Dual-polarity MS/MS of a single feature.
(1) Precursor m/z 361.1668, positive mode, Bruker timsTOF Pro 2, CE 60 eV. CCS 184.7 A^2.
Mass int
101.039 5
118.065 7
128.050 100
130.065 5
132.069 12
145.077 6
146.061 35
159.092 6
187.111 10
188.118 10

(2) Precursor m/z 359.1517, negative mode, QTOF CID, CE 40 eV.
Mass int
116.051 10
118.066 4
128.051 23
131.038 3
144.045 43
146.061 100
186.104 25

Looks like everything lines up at 360.1595 from 361.1668 as [M+H]+, 360.1590 from 359.1517 as [M-H]- neutral.
Q: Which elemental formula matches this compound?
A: C21H20N4O2
Q: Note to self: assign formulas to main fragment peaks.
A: from the [M-H]- precursor, 186.104 C11H12N3-; 146.061 C9H8NO-; 144.045 C9H6NO-; 128.051 C9H6N-; 116.051 C8H6N-
Q: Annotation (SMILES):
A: c1ccc(-n2nc(C)cc2C)cc1NC(=O)C1CC(=O)Nc2ccccc21
Q: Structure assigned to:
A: N-[3-(3,5-dimethyl-1H-pyrazol-1-yl)phenyl]-2-oxo-1,2,3,4-tetrahydroquinoline-4-carboxamide
